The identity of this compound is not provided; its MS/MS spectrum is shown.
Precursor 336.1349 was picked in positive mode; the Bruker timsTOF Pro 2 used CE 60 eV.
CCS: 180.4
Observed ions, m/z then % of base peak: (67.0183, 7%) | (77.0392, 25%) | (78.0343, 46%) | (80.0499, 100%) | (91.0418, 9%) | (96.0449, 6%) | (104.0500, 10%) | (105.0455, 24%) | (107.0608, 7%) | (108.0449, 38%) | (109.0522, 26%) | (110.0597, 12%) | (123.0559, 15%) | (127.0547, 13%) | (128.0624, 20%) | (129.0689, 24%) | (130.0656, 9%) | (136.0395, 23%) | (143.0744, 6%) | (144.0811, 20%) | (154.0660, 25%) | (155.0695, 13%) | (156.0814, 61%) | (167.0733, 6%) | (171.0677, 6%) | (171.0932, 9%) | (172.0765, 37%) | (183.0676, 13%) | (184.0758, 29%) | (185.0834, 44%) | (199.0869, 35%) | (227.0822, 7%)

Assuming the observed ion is [M+H]+, M is 336.1349 - 1.0073 = 335.1276 Da.
10 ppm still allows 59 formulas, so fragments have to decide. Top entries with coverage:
C12H17N9OS -0.2 ppm, 100%
C16H18FN3O4 -1.5 ppm, 100%
C19H17N3O3 +1.9 ppm, 100%
C14H18ClN7O +4.4 ppm, 100%
Result: C19H17N3O3 (+1.9 ppm, RDBE 13). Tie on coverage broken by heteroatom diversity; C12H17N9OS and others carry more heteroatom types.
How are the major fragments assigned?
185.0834 C12H11NO+, loss of C7H7N2O2
156.0814 C11H10N+, loss of C8H8N2O3
108.0449 C6H6NO+, loss of C13H12N2O2
80.0499 C5H6N+, loss of C14H12N2O3
78.0343 C5H4N+, loss of C14H14N2O3
Confirmed: C(NC(=O)c1ccn(C)c(=O)c1)c1ccnc(Oc2ccccc2)c1 (C19H17N3O3).
